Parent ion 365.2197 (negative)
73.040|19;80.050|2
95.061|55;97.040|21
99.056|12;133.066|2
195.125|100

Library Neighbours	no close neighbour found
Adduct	[M+HCOO]-
Formula	C17H28N4O2
Fragments	195.125 C9H15N4O-; 99.056 C4H7N2O-; 97.040 C4H5N2O-; 95.061 C5H7N2-; 73.040 C2H5N2O-
Rdbe	6
Smiles	n1(C)ncc(C(C)NC(=O)CNC(=O)CC2CCCCC2)c1C
Instrument	Bruker timsTOF Pro 2
Collision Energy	60 eV
Ccs	189.9
